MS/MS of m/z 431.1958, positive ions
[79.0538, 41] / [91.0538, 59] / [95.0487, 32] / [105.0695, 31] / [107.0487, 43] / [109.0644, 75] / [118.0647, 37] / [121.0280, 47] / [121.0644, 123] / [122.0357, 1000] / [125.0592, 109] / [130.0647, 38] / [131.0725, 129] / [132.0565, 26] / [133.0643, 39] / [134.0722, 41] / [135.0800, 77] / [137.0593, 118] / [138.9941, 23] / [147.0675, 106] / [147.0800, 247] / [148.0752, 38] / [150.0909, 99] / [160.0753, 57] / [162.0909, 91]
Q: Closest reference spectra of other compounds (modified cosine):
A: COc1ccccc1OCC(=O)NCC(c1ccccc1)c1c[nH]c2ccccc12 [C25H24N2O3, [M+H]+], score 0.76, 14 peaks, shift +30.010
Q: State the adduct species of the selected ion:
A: [M+H]+
Q: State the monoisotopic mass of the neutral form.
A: 430.1893
Q: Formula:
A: C26H26N2O4
Q: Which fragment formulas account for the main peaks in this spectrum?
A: 137.0593 C8H9O2+; 131.0725 C9H9N+; 125.0592 C7H9O2+; 122.0357 C7H6O2+; 121.0644 C8H9O+
Q: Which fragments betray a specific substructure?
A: 91.0538 = benzyl/tropylium
Q: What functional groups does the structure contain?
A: amide; methoxy; benzene ring; indole
Q: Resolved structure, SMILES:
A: COc1ccc(C(CNC(=O)COc2ccccc2OC)c2c[nH]c3ccccc23)cc1
Q: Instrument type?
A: Orbitrap ID-X
Q: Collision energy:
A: NCE 60%
